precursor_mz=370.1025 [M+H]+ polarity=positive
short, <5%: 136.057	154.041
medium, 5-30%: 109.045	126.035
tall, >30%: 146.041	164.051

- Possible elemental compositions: C9H21ClFN3O9 (+0.5 ppm), C19H16FN3O2S (+1.3 ppm), C17H18F2NO4P (+2.9 ppm), C9H20ClN9OS2 (+8.5 ppm); 128 CHNOPSFCl formulas within 10 ppm
- Molecular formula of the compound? C19H16FN3O2S
- Which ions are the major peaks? 164.051 C9H7FNO+; 146.041 C9H5FN+; 136.057 C8H7FN+; 109.045 C7H6F+
- Structure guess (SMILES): N#CCCSc1ccccc1NC(=O)C1CC(=O)Nc2cc(F)ccc21
- Name: N-{2-[(2-cyanoethyl)sulfanyl]phenyl}-7-fluoro-2-oxo-1,2,3,4-tetrahydroquinoline-4-carboxamide
- Instrument: Bruker timsTOF Pro 2
- Which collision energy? 60 eV
- CCS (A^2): 178.4
